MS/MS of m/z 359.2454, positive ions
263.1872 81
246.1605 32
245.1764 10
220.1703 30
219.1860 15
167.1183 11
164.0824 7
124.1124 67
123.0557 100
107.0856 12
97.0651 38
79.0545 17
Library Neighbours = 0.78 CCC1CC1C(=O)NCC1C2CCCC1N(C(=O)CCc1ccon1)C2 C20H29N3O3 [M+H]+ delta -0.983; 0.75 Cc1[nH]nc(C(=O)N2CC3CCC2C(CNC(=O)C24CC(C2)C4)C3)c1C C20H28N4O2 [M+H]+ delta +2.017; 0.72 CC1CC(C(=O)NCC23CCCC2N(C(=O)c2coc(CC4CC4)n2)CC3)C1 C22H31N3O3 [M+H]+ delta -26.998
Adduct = [M+H]+
Formula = C20H30N4O2
Precursor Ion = C20H31N4O2+
Fragments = 263.1872 C14H23N4O+, 246.1605 C14H20N3O+, 220.1703 C14H22NO+, 219.1860 C14H23N2+, 124.1124 C8H14N+, 123.0557 C6H7N2O+, 97.0651 C6H9O+, 79.0545 C6H7+
Groups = amide; pyrrolidine; pyrazole
Smiles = CCC1CC1C(=O)N1CC2(CCC2)CC1CNC(=O)c1c(C)cnn1C
Instrument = Bruker timsTOF Pro 2
Collision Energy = 40 eV
Ccs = 196.7
